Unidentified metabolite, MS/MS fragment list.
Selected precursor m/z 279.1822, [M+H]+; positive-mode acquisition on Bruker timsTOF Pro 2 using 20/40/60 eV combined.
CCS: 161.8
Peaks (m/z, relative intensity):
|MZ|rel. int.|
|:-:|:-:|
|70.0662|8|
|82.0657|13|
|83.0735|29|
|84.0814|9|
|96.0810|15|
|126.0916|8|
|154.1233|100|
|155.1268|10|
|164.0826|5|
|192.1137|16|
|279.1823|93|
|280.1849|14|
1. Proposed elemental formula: C14H22N4O2
2. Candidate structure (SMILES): COc1ccnc(NC2CCN(C3CCOC3)CC2)n1
